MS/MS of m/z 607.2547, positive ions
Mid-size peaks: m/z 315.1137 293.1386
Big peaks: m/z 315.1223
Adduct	[2M+Na]+
Neutral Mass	292.1324
Formula	C17H16N4O
Fragments	315.1223 C17H16N4NaO+
Instrument	Bruker timsTOF Pro 2
Collision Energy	20/40/60 eV combined
Ccs	235.5
